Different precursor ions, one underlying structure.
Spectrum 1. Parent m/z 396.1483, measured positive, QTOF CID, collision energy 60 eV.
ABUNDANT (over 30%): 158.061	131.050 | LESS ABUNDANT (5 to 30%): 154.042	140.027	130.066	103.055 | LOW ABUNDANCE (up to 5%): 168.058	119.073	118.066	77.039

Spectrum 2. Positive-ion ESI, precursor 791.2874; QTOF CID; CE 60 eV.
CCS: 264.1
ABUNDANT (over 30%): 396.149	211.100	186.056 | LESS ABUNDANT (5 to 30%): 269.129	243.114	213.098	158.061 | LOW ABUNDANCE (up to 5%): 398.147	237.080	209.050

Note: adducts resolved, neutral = 395.1410 from 396.1483 as [M+H]+; 395.1401 from 791.2874 as [2M+H]+.
FORMULA: C22H22ClN3O2
FRAGMENTS: from the [M+H]+ precursor, 158.061 C10H8NO+, 154.042 C8H9ClN+, 140.027 C7H7ClN+, 130.066 C9H8N+, 103.055 C8H7+
SMILES: O=C(Cc1cc2ccccc2c(=O)[nH]1)N1CCCN(c2ccccc2Cl)CC1
